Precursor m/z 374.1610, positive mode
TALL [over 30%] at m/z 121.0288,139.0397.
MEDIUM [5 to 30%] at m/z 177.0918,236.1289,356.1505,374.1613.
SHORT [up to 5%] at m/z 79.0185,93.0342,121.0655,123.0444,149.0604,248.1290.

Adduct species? [M+H]+. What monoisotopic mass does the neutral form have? 373.1525. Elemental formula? C20H23NO6. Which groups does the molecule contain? carboxylic acid, amide, benzene ring, furan. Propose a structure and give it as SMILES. c1(OCC)cccc2c1OCC(C(=O)N(C)Cc1cc(C(=O)O)c(C)o1)C2. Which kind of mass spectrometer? Bruker timsTOF Pro 2. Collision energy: 20/40/60 eV combined.
